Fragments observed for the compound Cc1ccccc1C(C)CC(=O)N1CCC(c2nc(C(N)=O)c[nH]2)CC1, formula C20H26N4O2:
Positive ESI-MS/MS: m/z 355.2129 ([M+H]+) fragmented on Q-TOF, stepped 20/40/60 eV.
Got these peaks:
mz=91.0549 int=71
mz=105.0708 int=23
mz=117.0707 int=48
mz=119.0866 int=399
mz=122.0723 int=61
mz=150.0675 int=108
mz=150.1036 int=26
mz=161.0718 int=46
mz=176.0829 int=121
mz=178.0987 int=999
mz=187.0763 int=157
mz=195.1250 int=266
mz=294.1971 int=25
mz=296.1757 int=39
mz=338.1870 int=582
mz=355.2129 int=866
